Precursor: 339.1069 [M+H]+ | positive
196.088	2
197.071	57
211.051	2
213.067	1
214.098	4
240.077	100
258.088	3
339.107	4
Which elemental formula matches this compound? C15H13F3N4O2. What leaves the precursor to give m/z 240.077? C2H4F3N. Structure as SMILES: N#CC1CN(C(=O)NCC(F)(F)F)CC12C(=O)Nc1ccccc12. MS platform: Bruker timsTOF Pro 2. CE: 20 eV. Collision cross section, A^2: 170.6.
